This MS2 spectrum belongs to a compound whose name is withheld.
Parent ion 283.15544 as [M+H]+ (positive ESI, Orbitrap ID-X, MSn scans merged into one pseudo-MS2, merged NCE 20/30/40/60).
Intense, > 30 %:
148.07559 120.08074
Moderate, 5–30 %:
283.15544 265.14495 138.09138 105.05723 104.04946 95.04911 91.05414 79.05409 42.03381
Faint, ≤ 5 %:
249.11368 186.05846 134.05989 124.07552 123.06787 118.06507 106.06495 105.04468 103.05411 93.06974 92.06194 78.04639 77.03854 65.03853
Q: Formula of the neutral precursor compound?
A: C16H18N4O
Q: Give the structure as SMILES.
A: CN(C)c1cccc(C(=O)Nc2nccnc2C2CC2)c1
